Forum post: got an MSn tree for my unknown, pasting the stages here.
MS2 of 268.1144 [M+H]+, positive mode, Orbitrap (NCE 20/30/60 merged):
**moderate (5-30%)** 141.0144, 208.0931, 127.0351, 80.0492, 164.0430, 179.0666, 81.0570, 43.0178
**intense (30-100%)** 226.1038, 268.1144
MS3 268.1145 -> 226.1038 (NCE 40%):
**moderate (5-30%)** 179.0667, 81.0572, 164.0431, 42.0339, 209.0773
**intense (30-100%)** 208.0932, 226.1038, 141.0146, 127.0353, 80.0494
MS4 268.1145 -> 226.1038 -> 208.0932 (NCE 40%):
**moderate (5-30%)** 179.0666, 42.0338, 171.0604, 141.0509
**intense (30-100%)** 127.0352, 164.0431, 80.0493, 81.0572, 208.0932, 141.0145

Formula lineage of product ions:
C14H16F2NO2+ -(C2H2O)-> C12H14F2NO+ -(H2O)-> C12H12F2N+
Neutral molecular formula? C14H15F2NO2
Enter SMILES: CC(=O)N1CCC(C(=O)c2ccc(F)cc2F)CC1
